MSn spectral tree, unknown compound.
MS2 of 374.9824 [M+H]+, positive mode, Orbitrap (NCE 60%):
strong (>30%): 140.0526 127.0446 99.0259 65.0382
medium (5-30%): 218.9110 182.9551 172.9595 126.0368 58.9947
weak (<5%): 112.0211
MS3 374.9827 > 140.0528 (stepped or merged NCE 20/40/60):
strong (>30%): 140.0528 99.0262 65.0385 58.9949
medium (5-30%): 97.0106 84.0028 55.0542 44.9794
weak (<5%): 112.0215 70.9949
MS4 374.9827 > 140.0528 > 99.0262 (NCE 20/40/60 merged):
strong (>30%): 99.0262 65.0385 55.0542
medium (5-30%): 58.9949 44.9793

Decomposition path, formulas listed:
C13H16BrN2O2S2+ -(C6H6BrNO2S)-> C7H10NS+ -(C2H3N)-> C5H7S+
1. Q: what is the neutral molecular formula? C13H15BrN2O2S2
2. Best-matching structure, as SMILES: Cc1nc(C)c(CCNS(=O)(=O)c2ccc(Br)cc2)s1
